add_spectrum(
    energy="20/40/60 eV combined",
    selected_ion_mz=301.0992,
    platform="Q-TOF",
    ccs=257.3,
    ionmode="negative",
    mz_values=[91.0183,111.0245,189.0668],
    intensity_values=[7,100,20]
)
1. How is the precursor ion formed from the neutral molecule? [M-H]-
2. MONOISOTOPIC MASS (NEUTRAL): 302.1067
3. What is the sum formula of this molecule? C16H15FN2O3
4. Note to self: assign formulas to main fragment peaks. 189.0668 C10H9N2O2-, 91.0183 C6H3O-
5. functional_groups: amide; benzene ring; pyridine; pyrrolidine; aryl fluoride
6. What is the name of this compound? 3-[3-(3-fluorophenoxy)pyrrolidine-1-carbonyl]pyridin-2-ol
7. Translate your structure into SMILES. O=C(c1cccnc1O)N1CCC(Oc2cccc(F)c2)C1
